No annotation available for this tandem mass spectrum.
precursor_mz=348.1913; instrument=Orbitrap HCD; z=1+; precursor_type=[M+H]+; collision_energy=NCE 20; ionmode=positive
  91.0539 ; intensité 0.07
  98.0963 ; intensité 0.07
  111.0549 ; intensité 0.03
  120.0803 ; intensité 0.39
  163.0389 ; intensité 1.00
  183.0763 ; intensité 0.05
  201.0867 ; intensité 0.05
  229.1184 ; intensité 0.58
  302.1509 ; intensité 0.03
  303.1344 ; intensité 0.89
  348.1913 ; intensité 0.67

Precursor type [M+H]+; M(neutral) = 348.1913 - 1.0073 = 347.1840 Da.
For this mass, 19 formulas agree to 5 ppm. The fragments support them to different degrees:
C16H27F2N3OS -0.8 ppm, 100%
C18H25N3O4 -1.4 ppm, 100%
C9H27FN7O4P -1.7 ppm, 81%
C11H25N9O2S -3.4 ppm, 100%
C15H26FN3O5 -4.7 ppm, 68%
Equal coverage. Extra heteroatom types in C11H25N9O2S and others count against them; C18H25N3O4 stands (-1.4 ppm, RDBE 8).
Here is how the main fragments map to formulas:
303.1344 C16H19N2O4+, loss of dimethylamine or ethylamine (C2H7N)
163.0389 C9H7O3+, loss of C9H19N3O
120.0803 C8H10N+, loss of C10H16N2O4
98.0963 C6H12N+, loss of C12H14N2O4
91.0539 C7H7+, loss of C11H19N3O4
Suggested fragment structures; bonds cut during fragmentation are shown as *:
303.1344 *C(=O)N1CCC(CNC(=O)c2cccc3c2OCCO3)CC1
163.0389 *C(=O)c1cccc2c1OCCO2
98.0963 *CC1CCN(*)CC1
Final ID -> CN(C)C(=O)N1CCC(CNC(=O)c2cccc3c2OCCO3)CC1 | C18H25N3O4
